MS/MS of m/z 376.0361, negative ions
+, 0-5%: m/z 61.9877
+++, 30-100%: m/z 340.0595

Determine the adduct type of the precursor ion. [M+Cl]-
Possible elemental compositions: C14H16FN3O2S2 (-0.3 ppm), C7H18Cl2FN5O5 (-0.6 ppm), C22H12FNS (-2.2 ppm), C7H13F5N5O3P (-2.7 ppm); 50 CHNOPSFCl formulas within 5 ppm
Molecular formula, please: C14H16FN3O2S2
Write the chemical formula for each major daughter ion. 340.0595 C14H15FN3O2S2-
What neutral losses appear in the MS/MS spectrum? ClH (hydrogen chloride) to 340.0595
Top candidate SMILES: c1(C)cc(S(=O)(=O)NC2CCN(c3nccs3)C2)ccc1F
MS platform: Orbitrap ID-X
Which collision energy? NCE 15
